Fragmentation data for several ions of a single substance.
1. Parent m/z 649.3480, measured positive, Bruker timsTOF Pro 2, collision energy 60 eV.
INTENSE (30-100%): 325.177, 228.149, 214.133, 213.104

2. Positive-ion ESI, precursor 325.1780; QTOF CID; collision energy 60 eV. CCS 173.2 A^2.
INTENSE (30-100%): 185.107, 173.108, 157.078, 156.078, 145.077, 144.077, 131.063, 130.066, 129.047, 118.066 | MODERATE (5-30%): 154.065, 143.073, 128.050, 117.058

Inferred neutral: 324.1704 from 649.3480 as [2M+H]+, 324.1707 from 325.1780 as [M+H]+
Question: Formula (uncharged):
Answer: C17H20N6O
Question: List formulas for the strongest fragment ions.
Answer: from the [M+H]+ precursor, 157.078 C10H9N2+, 145.077 C9H9N2+, 131.063 C8H7N2+, 130.066 C9H8N+, 129.047 C8H5N2+
Question: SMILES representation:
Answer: CC(C(=O)N1CCCN(c2ccccc2C#N)CC1)n1cncn1
